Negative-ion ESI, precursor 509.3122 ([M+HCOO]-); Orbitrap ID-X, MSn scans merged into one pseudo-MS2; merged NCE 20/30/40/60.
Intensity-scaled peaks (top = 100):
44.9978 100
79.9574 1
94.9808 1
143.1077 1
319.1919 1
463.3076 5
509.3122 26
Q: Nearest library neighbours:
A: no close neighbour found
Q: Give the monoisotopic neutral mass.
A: 464.3138
Q: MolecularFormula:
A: C27H44O6
Q: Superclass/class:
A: Steroids and steroid derivatives
Q: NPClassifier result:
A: Terpenoids > Steroids
Q: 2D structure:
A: CC(C)CCC(O)C(C)(O)C1CCC2(O)C3=CC(=O)C4CC(O)C(O)CC4(C)C3CCC12C
Q: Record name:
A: Ponasterone A
Q: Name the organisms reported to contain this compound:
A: Taxus cuspidata, Taxus brevifolia, Pteridium aquilinum and 5 more
